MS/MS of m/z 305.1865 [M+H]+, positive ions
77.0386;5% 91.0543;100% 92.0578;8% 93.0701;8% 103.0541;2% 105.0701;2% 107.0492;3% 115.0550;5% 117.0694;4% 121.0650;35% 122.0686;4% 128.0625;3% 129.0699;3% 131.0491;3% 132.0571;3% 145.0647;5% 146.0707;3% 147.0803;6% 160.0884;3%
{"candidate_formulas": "C17H24N2O3 (+1.7 ppm), C15H26F2N2S (+2.5 ppm), C17H24F4 (-7.2 ppm), C14H28N2O3S (-9.3 ppm); 15 CHNOPSFCl formulas within 10 ppm", "formula": "C17H24N2O3", "smiles": "COc1ccccc1CC1CCCN1C(=O)C(C)NC(C)=O", "instrument": "Bruker timsTOF Pro 2", "collision_energy": "60 eV", "ccs": "164.1"}
